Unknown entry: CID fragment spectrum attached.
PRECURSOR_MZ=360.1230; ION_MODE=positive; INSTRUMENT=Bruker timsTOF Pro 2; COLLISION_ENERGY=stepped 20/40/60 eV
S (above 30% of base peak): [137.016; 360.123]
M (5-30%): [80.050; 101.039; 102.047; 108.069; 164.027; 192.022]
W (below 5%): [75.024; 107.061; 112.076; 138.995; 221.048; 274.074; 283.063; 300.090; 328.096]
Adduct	[M+H]+
Formula	C17H18ClN5O2
Smiles	COC1CN(Cc2coc(-c3ccc(Cl)cc3)n2)CC1c1c[nH]nn1
